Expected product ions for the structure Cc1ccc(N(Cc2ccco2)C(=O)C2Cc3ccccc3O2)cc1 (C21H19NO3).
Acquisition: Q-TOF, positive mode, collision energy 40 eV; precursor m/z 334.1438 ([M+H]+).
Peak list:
81.034 100 C5H5O+
91.054 7 C7H7+
119.049 6 C8H7O+
120.081 35 C8H10N+
Ion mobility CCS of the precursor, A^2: 178.0
